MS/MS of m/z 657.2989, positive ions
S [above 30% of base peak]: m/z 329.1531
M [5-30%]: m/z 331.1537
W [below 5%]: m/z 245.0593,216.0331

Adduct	[2M+H]+
Formula	C15H24N2O4S
Fragments	329.1531 C15H25N2O4S+
Smiles	Cc1oc(S(=O)(=O)N(C)C)cc1C(=O)N1CC(C)(C)C1(C)C
Instrument	Bruker timsTOF Pro 2
Collision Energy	20 eV
Ccs	249.2
